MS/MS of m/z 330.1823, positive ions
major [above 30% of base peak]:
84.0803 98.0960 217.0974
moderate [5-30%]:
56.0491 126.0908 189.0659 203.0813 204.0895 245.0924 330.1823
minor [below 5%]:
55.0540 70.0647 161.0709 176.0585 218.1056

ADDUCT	[M+H]+
CANDIDATE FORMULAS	C15H24FN3O4 (-0.2 ppm), C18H23N3O3 (+3.3 ppm), C10H28ClN7OS (-4.4 ppm); 17 CHNOPSFCl formulas within 5 ppm
FORMULA	C18H23N3O3
NEUTRAL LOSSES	C5H11N (piperidine) to 245.0924
DIAGNOSTIC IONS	84.0803 = tetrahydropyridinium (piperidine type)
RDBE	9
SMILES	CCc1nc2cc3c(cc2n1CC(=O)N1CCCCC1)OCCO3
INSTRUMENT	Orbitrap ID-X
COLLISION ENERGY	60% (normalized)
